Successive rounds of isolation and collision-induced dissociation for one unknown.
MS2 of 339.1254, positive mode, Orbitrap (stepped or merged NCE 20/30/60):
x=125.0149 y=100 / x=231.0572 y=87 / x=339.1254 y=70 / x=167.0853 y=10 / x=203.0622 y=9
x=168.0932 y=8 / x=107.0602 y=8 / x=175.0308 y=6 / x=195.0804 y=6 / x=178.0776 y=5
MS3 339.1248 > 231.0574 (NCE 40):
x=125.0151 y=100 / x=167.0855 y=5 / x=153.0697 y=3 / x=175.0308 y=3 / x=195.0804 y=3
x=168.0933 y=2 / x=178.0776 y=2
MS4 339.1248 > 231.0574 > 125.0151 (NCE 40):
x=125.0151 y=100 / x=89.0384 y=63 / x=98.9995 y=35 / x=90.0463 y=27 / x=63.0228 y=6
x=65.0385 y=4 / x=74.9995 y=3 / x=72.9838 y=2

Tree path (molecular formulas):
C20H20ClN2O+ -(C6H8N2)-> C14H12ClO+ -(C7H6O)-> C7H6Cl+
- What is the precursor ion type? [M+H]+
- What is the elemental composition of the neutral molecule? C20H19ClN2O
- Which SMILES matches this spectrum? c1(COc2cccc(CNCc3ccccn3)c2)ccc(Cl)cc1
